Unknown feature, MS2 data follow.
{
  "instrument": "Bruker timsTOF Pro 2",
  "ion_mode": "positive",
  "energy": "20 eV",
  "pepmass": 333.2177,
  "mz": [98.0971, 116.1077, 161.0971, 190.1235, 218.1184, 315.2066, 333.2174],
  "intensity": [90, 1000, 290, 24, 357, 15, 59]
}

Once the [M+H]+ adduct is accounted for, M = 333.2177 - 1.0073 = 332.2104 Da.
formula_candidates=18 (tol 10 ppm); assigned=C19H28N2O3; error=+1.3 ppm; rdbe=7
The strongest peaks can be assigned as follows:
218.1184 C13H16NO2+, loss of C6H13NO
161.0971 C11H13O+, loss of C8H16N2O2
116.1077 C6H14NO+, loss of C13H15NO2
98.0971 C6H12N+, loss of C13H17NO3
Hence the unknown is CC1C(O)CCCN1C(=O)CNC(=O)c1ccc(C(C)(C)C)cc1, corresponding to C19H28N2O3.
